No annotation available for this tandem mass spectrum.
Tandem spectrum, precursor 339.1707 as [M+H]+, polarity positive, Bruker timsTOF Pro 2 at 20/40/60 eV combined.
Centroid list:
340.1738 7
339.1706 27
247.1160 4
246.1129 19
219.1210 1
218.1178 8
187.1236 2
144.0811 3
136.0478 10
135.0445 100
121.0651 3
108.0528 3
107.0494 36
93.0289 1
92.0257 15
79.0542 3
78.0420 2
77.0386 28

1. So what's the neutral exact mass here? 338.1630
2. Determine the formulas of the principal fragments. 135.0445 C8H7O2+; 107.0494 C7H7O+; 77.0386 C6H5+
3. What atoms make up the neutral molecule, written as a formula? C20H22N2O3
4. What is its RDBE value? 11
5. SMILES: COc1cccc(C(=O)N2CCC(C(=O)Nc3ccccc3)CC2)c1
